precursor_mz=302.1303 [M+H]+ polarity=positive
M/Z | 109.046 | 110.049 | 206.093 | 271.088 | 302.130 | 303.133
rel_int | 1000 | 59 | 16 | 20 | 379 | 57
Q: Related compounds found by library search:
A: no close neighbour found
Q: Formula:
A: C16H16FN3O2
Q: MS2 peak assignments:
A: 109.046 C7H6F+
Q: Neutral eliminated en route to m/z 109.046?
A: C9H11N3O2
Q: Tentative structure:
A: CN(Cc1ccccc1F)C(=O)c1cc(=O)[nH]c(C2CC2)n1
Q: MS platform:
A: Bruker timsTOF Pro 2
Q: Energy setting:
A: 20 eV
Q: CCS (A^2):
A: 170.5
